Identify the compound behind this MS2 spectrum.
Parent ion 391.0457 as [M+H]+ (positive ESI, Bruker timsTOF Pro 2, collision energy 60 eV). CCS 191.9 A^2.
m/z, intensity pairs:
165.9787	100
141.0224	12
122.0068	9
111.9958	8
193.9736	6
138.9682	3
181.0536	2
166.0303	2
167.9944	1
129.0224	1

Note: [M+H]+ assumed; M = 391.0457 - 1.0073 = 390.0384 Da.
233 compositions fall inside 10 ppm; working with C17H15ClN4OS2 (+2.2 ppm; RDBE 12).
Assigned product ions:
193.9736 C8H4NOS2+, loss of C9H12ClN3
165.9787 C7H4NS2+, loss of C10H12ClN3O
Q: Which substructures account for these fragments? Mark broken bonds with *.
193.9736 *C(=O)c1cnc(-c2ccsc2)s1
165.9787 *c1cnc(-c2ccsc2)s1
These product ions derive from O=C(NC1CCN(c2ncccc2Cl)C1)c1cnc(-c2ccsc2)s1, molecular formula C17H15ClN4OS2.
